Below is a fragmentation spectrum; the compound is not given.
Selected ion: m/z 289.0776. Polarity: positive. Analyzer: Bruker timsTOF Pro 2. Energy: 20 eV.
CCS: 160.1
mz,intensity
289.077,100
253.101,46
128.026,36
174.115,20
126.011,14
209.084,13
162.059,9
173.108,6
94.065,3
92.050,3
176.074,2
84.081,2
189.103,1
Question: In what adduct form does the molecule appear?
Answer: [M+H]+
Question: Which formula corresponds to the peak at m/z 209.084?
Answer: C11H14ClN2+
Question: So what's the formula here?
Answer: C12H17ClN2O2S
Question: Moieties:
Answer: tertiary amine, pyridine, piperidine, aryl chloride
Question: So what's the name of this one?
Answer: 4-chloro-3-[(3-methanesulfonylpiperidin-1-yl)methyl]pyridine
Question: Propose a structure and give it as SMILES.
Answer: CS(=O)(=O)C1CCCN(Cc2cnccc2Cl)C1
